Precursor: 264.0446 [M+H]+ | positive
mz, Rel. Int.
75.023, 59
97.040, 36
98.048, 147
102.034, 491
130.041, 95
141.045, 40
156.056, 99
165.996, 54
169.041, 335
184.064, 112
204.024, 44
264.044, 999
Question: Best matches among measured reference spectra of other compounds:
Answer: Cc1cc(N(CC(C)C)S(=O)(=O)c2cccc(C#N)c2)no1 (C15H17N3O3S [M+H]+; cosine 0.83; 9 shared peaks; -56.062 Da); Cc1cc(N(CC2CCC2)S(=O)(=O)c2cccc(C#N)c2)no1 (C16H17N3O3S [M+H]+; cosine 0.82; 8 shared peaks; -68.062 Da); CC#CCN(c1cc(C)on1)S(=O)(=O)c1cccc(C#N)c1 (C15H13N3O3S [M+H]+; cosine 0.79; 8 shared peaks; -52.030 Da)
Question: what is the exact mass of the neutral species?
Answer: 263.0365
Question: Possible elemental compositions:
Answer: C8H16ClF2NS2 (-2.9 ppm), C11H9N3O3S (+3.3 ppm), C8H8ClF2N5O (-4.6 ppm), C6H16Cl2N3O2P (+6.1 ppm), C5H9ClF3N5O2 (-9.0 ppm); 38 CHNOPSFCl formulas within 10 ppm
Question: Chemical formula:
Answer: C11H9N3O3S
Question: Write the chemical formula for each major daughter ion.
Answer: 102.034 C7H4N+, 98.048 C4H6N2O+, 75.023 C6H3+
Question: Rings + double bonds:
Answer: 9
Question: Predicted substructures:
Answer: nitrile, sulfonamide, benzene ring
Question: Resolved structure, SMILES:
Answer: Cc1cc(NS(=O)(=O)c2cccc(C#N)c2)no1
Question: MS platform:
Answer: Bruker timsTOF Pro 2
Question: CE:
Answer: stepped 20/40/60 eV
Question: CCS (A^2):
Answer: 159.9
